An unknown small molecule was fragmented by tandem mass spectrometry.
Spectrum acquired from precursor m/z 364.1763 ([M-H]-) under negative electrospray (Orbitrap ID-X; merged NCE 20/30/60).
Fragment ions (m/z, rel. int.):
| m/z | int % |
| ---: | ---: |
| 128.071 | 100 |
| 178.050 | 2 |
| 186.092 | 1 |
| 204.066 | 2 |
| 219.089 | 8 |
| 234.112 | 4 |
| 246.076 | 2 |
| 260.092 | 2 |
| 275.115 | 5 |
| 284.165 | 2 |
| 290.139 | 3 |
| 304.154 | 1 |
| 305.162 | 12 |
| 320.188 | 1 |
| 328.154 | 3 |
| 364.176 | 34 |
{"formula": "C19H27NO6", "smiles": "CCC(C(=O)N1CCCCC1C(=O)O)c1cc(OC)c(OC)c(OC)c1"}
